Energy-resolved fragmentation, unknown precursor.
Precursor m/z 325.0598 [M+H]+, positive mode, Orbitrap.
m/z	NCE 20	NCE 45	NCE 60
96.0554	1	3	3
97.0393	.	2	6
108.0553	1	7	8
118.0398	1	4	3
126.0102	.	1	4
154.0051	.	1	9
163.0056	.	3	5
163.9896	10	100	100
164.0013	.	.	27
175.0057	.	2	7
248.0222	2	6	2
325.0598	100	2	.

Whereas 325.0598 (C15H10ClN6O+) is the most intense fragment under gentle conditions, 163.9896 (C8H3ClNO+) prevails under harsh ones.
Question: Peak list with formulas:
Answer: 163.9896 C8H3ClNO+
Question: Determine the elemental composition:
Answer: C15H9ClN6O
Question: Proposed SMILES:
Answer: N#Cc1ccc(Cl)c(C(=O)Nc2cnn(-c3ncccn3)c2)c1
